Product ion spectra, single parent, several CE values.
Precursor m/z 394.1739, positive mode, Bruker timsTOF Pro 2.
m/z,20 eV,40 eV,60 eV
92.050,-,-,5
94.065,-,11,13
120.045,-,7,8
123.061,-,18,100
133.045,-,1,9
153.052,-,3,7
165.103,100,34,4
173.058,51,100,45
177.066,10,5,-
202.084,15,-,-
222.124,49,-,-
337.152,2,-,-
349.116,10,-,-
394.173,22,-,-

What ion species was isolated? [M+H]+
Label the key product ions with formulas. 349.116 C18H16F3N2O2+, 222.124 C11H16N3O2+, 202.084 C10H11F3N+, 173.058 C9H8F3+, 94.065 C6H8N+
What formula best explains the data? C20H22F3N3O2
SMILES: Cc1ccc(C(NCC(=O)Nc2cccc(C(=O)NCC)c2)C(F)(F)F)cc1
